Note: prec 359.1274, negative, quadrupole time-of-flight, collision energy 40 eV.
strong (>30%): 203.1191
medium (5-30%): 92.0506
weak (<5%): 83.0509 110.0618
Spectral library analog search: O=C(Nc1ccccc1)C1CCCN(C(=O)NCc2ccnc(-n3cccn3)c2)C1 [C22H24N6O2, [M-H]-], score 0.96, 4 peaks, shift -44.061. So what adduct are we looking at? [M+Cl]-. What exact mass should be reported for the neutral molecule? 324.1586. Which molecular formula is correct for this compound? C18H20N4O2. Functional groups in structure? amide; urea; benzene ring; pyridine; piperidine. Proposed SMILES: O=C(Nc1ccccc1)C1CCCN(C(=O)Nc2ccncc2)C1.
